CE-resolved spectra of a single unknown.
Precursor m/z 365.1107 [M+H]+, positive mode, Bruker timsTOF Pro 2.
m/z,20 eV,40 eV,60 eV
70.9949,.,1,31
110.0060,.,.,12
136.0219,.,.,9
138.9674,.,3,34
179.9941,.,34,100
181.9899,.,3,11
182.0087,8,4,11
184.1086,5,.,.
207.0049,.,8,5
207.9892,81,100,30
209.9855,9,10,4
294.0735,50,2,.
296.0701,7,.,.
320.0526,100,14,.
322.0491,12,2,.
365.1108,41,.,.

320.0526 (C14H14N3O2S2+) is most intense at low collision energy but is overtaken by 179.9941 (C8H6NS2+) at high collision energy.
- Which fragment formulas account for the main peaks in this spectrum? 320.0526 C14H14N3O2S2+, 294.0735 C13H16N3OS2+, 207.9892 C9H6NOS2+, 182.0087 C8H8NS2+, 179.9941 C8H6NS2+, 110.0060 C5H4NS+
- What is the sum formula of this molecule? C16H20N4O2S2
- What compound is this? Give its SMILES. CCNC(=O)N1CCC(NC(=O)c2sc(-c3ccsc3)nc2C)C1
- Chemical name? N-[1-(ethylcarbamoyl)pyrrolidin-3-yl]-4-methyl-2-(thiophen-3-yl)-1,3-thiazole-5-carboxamide
